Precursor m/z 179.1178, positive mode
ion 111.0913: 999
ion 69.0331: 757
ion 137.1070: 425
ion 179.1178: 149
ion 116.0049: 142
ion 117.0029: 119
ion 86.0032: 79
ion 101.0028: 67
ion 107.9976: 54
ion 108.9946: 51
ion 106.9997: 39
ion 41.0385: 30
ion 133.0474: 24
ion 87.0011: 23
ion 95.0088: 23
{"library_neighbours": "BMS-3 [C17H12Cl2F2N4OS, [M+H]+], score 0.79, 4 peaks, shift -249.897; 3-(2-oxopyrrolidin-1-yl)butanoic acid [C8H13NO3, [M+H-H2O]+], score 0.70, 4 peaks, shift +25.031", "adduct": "[M+H-H2O]+", "formula": "C10H16N2O2", "fragments": "137.1070 C8H13N2+, 111.0913 C6H11N2+, 69.0331 C4H5O+, 41.0385 C3H5+", "rdbe": "4", "groups": "carboxylic acid, pyrazole", "smiles": "n1c(C)c(C)c(C)n1C(C)CC(=O)O", "instrument": "Orbitrap ID-X", "collision_energy": "NCE 30"}
